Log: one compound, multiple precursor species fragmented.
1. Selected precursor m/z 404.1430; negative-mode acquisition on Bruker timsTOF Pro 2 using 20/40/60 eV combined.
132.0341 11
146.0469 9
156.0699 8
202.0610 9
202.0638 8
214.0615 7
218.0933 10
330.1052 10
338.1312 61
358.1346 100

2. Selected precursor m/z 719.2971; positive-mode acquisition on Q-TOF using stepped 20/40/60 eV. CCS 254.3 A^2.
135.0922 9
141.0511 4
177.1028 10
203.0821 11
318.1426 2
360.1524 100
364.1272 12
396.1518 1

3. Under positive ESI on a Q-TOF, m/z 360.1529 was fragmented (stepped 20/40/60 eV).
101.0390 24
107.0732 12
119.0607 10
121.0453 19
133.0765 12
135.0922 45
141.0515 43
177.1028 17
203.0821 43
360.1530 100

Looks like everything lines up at 359.1448 from 404.1430 as [M+HCOO]-; 359.1449 from 719.2971 as [2M+H]+; 359.1456 from 360.1529 as [M+H]+ neutral.
What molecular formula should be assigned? C19H19F2N3O2
Peak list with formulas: from the [M+HCOO]- precursor, 358.1346 C19H18F2N3O2-, 338.1312 C19H17FN3O2-, 218.0933 C11H12N3O2-, 214.0615 C11H8N3O2-, 202.0610 C10H8N3O2-
Write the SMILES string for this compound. CN1CCC(=O)Nc2cc(C(=O)NCCc3c(F)cccc3F)ccc21
Name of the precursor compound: N-[2-(2,6-difluorophenyl)ethyl]-1-methyl-4-oxo-2,3,4,5-tetrahydro-1H-1,5-benzodiazepine-7-carboxamide
